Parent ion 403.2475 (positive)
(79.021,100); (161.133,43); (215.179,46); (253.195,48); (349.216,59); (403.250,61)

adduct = [M+H]+
candidate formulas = C24H34O5 (-1.0 ppm), C17H34N6O3S (-2.7 ppm), C12H32ClFN10O2 (+5.0 ppm); 27 CHNOPSFCl formulas within 5 ppm
formula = C24H34O5
class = Steroids and steroid derivatives / Steroid lactones
smiles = CC12CCC3C(CCC4CC(O)CCC43CO)C1(O)CCC2c1ccc(=O)oc1
name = 19-Hydroxybufalin
instrument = Orbitrap ID-X
collision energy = NCE 30%
